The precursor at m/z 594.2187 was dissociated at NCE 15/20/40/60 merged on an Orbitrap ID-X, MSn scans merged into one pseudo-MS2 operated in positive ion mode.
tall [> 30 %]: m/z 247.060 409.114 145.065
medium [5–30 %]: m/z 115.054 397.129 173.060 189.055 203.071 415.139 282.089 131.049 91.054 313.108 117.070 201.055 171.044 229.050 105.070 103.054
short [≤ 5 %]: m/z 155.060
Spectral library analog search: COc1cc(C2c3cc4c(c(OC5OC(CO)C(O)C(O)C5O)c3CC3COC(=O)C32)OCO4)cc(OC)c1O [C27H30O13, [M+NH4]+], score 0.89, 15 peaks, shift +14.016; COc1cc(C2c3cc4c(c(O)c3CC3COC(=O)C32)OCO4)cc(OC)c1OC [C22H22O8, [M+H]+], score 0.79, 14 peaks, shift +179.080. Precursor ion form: [M+NH4]+. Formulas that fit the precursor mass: C35H30Cl2N4 (+0.2 ppm), C28H32O13 (+1.0 ppm), C22H40Cl2FN4O4PS (-3.5 ppm), C21H31F6N6O2PS (-3.9 ppm), C19H34F5N2O10P (-3.9 ppm); 363 CHNOPSFCl formulas within 5 ppm. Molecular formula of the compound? C28H32O13. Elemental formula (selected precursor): C28H36NO13+. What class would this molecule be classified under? Lignans, neolignans and related compounds / Lignan glycosides. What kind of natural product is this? Shikimates and Phenylpropanoids / Lignans / Arylnaphthalene and aryltetralin lignans. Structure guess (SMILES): COc1cc(C2c3cc4c(c(OC5OC(CO)C(O)C(O)C5O)c3CC3COC(=O)C32)OCO4)cc(OC)c1OC. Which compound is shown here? (-)-beta-Peltatin-5-o-beta-D-glucopyranoside. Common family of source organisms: Berberidaceae.
